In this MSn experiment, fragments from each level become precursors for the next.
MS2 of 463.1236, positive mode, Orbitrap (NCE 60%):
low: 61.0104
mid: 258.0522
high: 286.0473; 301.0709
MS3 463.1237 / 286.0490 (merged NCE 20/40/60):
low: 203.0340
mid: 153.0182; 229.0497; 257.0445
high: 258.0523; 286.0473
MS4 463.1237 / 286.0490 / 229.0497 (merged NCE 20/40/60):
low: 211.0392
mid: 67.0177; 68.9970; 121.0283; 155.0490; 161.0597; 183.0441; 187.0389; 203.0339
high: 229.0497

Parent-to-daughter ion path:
C22H23O11+, minus C7H13O5 gives C15H10O6+
Adduct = [M+H]+
Formula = C22H22O11
Class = Flavonoids
Smiles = COc1ccc(-c2cc(=O)c3c(O)cc(OC4OC(CO)C(O)C(O)C4O)cc3o2)cc1O
Reported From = Ferulopsis hystrix, Galium verum and others
